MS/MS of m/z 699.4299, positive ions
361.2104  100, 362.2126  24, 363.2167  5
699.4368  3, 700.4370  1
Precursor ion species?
[2M+Na]+
How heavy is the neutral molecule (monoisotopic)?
338.2206
Molecular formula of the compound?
C18H30N2O4
Precursor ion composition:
C36H60N4NaO8+
Main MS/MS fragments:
361.2104 C18H30N2NaO4+
Instrument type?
Bruker timsTOF Pro 2
Which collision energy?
20 eV
CCS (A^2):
278.9
